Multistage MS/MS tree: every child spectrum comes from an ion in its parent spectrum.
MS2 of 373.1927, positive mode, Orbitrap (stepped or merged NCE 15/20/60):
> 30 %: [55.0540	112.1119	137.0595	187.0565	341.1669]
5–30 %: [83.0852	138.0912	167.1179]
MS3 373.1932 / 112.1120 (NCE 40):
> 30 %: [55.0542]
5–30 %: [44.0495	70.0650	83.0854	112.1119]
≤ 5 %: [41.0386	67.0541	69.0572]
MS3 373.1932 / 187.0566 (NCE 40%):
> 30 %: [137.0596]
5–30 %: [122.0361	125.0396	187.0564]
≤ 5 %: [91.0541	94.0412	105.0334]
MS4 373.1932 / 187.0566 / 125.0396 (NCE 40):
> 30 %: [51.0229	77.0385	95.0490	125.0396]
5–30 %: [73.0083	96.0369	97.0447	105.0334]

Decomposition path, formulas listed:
C18H27F2N2O4+, minus C11H13F2NO4 gives C7H14N+
C18H27F2N2O4+, minus C9H18N2O2 gives C9H9F2O2+, minus C2H3FO gives C7H6FO+
1. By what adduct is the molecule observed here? [M+H]+
2. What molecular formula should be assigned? C18H26F2N2O4
3. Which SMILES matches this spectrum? COc1ccc(CNC(=O)N2CCCC(C)(OC)CC2)cc1OC(F)F
